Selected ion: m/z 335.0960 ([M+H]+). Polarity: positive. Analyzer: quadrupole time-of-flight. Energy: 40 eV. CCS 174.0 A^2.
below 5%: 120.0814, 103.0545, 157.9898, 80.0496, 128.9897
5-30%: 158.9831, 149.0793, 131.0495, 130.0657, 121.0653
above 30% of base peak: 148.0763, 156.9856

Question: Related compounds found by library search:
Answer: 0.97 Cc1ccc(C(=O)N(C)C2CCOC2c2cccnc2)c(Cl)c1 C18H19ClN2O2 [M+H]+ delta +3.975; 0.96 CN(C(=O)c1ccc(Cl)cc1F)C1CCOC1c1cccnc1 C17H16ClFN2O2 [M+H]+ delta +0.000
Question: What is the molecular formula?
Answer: C17H16ClFN2O2
Question: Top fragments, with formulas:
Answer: 156.9856 C7H3ClFO+; 131.0495 C9H7O+; 121.0653 C8H9O+
Question: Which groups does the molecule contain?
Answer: amide; benzene ring; pyridine; aryl fluoride; aryl chloride
Question: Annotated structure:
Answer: CN(C(=O)c1ccc(F)cc1Cl)C1CCOC1c1cccnc1
Question: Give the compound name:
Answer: 2-chloro-4-fluoro-N-methyl-N-[(2R,3S)-2-(pyridin-3-yl)oxolan-3-yl]benzamide
